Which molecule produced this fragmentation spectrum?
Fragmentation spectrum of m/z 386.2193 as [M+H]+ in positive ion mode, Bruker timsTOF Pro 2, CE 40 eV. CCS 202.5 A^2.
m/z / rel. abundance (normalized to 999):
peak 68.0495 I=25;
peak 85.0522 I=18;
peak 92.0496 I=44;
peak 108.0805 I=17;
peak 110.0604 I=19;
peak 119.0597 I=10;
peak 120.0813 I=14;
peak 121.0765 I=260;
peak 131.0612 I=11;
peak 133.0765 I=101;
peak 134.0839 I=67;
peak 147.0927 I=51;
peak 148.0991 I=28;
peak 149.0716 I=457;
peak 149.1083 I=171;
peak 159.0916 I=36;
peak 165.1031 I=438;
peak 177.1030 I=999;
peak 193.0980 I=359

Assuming [M+H]+, what neutral mass results? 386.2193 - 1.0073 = 385.2120 Da.
At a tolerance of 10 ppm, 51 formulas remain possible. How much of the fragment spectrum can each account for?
C17H28FN5O4 -1.3 ppm, 100%
C20H27N5O3 +1.6 ppm, 100%
C18H32N3O4P -2.6 ppm, 100%
C15H28ClN9O +3.9 ppm, 100%
Result: C20H27N5O3 (+1.6 ppm, RDBE 10). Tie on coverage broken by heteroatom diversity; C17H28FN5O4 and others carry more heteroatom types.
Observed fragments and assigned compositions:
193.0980 C10H13N2O2+, loss of C10H15N3O
177.1030 C10H13N2O+, loss of C10H15N3O2
165.1031 C9H13N2O+, loss of C11H15N3O2
149.1083 C9H13N2+, loss of C11H15N3O3
149.0716 C8H9N2O+, loss of C12H19N3O2
133.0765 C8H9N2+, loss of C12H19N3O3
121.0765 C7H9N2+, loss of C13H19N3O3
Assigned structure CC1Cc2c(nn(C)c2C(=O)NCc2cccnc2N2CCOCC2)C(C)O1; molecular formula C20H27N5O3.
